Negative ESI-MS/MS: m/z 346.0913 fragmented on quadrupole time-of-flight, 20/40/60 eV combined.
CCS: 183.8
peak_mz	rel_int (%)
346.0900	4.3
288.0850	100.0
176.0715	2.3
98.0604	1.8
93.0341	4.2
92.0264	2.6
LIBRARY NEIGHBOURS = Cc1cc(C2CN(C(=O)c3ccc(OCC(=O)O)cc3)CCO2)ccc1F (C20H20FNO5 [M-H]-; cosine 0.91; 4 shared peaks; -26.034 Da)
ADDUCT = [M-H]-
NEUTRAL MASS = 347.0981
FORMULA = C15H16F3NO5
PRECURSOR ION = C15H15F3NO5-
FRAGMENTS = 288.0850 C13H13F3NO3-; 93.0341 C6H5O-
SMILES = N1(C(=O)c2ccc(OCC(=O)O)cc2)CCOC(C)(C(F)(F)F)C1
